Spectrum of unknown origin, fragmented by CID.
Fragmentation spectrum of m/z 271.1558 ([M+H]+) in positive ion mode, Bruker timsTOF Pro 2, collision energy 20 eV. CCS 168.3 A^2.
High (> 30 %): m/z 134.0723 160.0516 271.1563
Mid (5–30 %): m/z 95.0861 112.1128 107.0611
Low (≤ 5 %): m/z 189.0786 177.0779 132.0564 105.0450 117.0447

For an [M+H]+ ion, the uncharged species has mass 271.1558 - 1.0073 = 270.1485 Da.
At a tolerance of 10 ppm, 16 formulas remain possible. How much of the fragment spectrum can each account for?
C15H18N4O +1.7 ppm, 99%
C12H19FN4O2 -2.5 ppm, 66%
C8H15FN10 +7.4 ppm, 69%
Note: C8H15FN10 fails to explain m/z 160.0516, but C15H18N4O accounts for it as C8H6N3O+.
Given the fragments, C15H18N4O is the most plausible formula (+1.7 ppm; RDBE 9).
Breaking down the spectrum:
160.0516 C8H6N3O+, loss of C7H13N
134.0723 C7H8N3+, loss of C8H11NO
112.1128 C7H14N+, loss of C8H5N3O
107.0611 C6H7N2+, loss of C9H12N2O
95.0861 C7H11+, loss of C8H8N4O
Solution: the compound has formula C15H18N4O and SMILES c12ccccn1ncc2NC(=O)NC1CC1C1CC1C.
